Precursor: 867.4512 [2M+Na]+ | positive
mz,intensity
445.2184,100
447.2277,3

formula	C22H29F3N4O
instrument	Bruker timsTOF Pro 2
collision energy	20/40/60 eV combined
ccs	282.5
